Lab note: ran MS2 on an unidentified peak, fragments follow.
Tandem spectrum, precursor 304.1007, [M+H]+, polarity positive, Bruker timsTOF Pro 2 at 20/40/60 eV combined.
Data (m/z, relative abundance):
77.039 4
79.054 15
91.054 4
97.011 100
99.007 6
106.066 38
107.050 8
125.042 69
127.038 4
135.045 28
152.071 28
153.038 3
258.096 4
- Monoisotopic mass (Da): 303.0929
- Which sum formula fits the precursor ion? C16H18NO3S+
- Main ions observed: 152.071 C8H10NO2+, 135.045 C8H7O2+, 125.042 C7H9S+, 106.066 C7H8N+, 97.011 C5H5S+
- Peak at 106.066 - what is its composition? C7H8N+
- For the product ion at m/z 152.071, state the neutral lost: C8H8OS
- Do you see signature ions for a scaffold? 91.054 = benzyl/tropylium, 77.039 = phenyl
- Proposed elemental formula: C16H17NO3S
- Determine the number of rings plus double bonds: 9
- Substructures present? carboxylic acid, amide, benzene ring, thiophene
- Translate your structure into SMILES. CC(Cc1cccs1)C(=O)NC(C(=O)O)c1ccccc1
- Common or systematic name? 2-phenyl-2-{2-[(thiophen-2-yl)methyl]propanamido}acetic acid
